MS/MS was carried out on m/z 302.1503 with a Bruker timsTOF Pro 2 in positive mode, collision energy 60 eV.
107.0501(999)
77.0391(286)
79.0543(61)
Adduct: [M+H]+
Formula: C16H19N3O3
Fragments: 107.0501 C7H7O+, 79.0543 C6H7+, 77.0391 C6H5+
Rdbe: 9
Groups: amide, benzene ring
Smiles: CCOc1ccc(CN(C)C(=O)c2ccc(=O)n(C)n2)cc1
